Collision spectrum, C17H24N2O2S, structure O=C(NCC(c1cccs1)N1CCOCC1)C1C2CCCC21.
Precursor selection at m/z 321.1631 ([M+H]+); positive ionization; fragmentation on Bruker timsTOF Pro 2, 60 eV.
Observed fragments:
77.0388; 0.15
79.0543; 0.74
81.0700; 1.00
91.0545; 0.02
93.0573; 0.05
97.0112; 0.08
99.0261; 0.07
109.0652; 0.52
126.0375; 0.11
